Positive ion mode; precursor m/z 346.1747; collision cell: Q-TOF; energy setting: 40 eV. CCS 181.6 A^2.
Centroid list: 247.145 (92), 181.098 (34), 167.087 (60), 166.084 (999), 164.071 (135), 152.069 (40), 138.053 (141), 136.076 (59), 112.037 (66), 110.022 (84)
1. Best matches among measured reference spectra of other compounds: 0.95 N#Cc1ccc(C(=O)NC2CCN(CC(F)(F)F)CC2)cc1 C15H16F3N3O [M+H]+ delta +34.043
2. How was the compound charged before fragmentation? [M+H]+
3. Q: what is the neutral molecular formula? C16H22F3N3O2
4. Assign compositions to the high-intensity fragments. 166.084 C7H11F3N+; 164.071 C9H10NO2+; 138.053 C5H7F3N+
5. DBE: 6
6. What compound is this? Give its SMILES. CC(C)c1cc(C(=O)NC2CCCN(CC(F)(F)F)C2)cc(O)n1
